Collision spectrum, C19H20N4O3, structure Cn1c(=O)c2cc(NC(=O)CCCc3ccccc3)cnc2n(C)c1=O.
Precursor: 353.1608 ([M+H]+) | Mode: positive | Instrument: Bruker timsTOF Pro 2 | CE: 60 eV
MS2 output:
strong (>30%): 91.0549 [C7H7+] 93.0452 95.0607 122.0719 123.0558 150.0668 [C7H8N3O+] 207.0890 [C9H11N4O2+]
medium (5-30%): 94.0526 105.0451 128.0622 [C10H8+] 129.0701 [C10H9+] 135.0428 148.0516 [C7H6N3O+] 192.0643 204.0763 206.0802
Ion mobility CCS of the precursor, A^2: 182.3
